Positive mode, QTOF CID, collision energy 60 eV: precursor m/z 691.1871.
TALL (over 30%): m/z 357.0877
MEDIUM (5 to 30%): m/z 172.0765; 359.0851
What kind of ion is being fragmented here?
[2M+Na]+
Suggest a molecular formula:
C16H18N2O4S
PRECURSOR_FORMULA:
C32H36N4NaO8S2+
Give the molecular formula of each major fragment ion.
357.0877 C16H18N2NaO4S+, 172.0765 C6H15NNaOS+
Proposed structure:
N#Cc1ccccc1S(=O)(=O)N1C(C(=O)O)CC2CCCCC21
Which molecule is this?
(2S,3aS,7aS)-1-(2-cyanobenzenesulfonyl)-octahydro-1H-indole-2-carboxylic acid
